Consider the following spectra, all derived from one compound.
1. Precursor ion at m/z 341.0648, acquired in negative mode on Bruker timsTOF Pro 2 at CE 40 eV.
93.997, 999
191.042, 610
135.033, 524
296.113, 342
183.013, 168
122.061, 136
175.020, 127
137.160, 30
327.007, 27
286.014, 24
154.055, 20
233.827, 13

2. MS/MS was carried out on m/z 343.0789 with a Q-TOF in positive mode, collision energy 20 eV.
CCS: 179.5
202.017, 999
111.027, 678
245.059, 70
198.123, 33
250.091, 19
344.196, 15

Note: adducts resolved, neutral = 342.0721 from 341.0648 as [M-H]-, 342.0716 from 343.0789 as [M+H]+.
FORMULA: C14H18N2O4S2
FRAGMENTS: from the [M-H]- precursor, 135.033 C7H5NO2-; 122.061 C7H8NO-; 93.997 CH4NO2S-
SMILES: CNS(=O)(=O)c1cc(C(=O)N(C)Cc2sccc2C)c(C)o1
